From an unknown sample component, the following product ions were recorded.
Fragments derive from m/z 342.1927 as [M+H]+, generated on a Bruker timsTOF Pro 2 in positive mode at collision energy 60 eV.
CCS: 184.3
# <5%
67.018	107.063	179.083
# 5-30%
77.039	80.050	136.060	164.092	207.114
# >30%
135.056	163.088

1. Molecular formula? C18H23N5O2
2. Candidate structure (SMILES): CCn1nc(C(=O)N2CCc3ncncc3C2)c2c1C(C)OC(C)C2
